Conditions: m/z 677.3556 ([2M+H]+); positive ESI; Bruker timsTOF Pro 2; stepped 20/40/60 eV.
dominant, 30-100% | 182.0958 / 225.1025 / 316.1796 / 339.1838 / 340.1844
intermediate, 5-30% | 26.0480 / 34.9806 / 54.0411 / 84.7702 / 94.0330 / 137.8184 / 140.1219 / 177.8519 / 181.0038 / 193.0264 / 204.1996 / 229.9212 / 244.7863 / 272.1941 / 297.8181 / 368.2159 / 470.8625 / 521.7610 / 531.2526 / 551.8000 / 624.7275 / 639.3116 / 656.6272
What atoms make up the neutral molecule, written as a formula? C19H22N4O2
The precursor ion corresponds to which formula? C38H45N8O4+
Count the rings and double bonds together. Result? 11
What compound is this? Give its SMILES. CC(=O)NC1CN(C(=O)NC(C)c2ccc(-c3ccncc3)cc2)C1
Exam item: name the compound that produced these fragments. 3-acetamido-N-{1-[4-(pyridin-4-yl)phenyl]ethyl}azetidine-1-carboxamide
